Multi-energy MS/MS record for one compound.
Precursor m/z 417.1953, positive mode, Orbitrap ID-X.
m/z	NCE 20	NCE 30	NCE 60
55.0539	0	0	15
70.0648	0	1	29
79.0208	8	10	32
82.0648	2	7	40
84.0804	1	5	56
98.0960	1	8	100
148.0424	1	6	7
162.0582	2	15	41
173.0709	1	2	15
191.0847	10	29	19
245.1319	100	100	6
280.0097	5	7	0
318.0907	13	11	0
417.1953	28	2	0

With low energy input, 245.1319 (C11H21N2O2S+) is the prominent product ion; with high energy input, 98.0960 (C6H12N+) is.
adduct: [M+H]+
fragments: 318.0907 C15H16N3O3S+; 245.1319 C11H21N2O2S+; 191.0847 C7H15N2O2S+; 173.0709 C10H9N2O+; 162.0582 C6H12NO2S+; 98.0960 C6H12N+; 84.0804 C5H10N+; 82.0648 C5H8N+
formula: C21H28N4O3S
smiles: O=S(=O)(N1CCCCCC1)N1CCC(COc2ccc(-c3ccccc3)nn2)C1
